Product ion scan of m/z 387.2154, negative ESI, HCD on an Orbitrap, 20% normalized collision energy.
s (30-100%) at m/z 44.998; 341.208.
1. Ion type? [M+HCOO]-
2. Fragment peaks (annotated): 341.208 C18H25N6O-
3. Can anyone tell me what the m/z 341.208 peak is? C18H25N6O-
4. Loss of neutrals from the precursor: CH2O2 (formic acid from the adduct) to 341.208
5. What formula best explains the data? C18H26N6O
6. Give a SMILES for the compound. CCC(CC)C(=O)NCCNc1ccc(Nc2cccc(C)n2)nn1
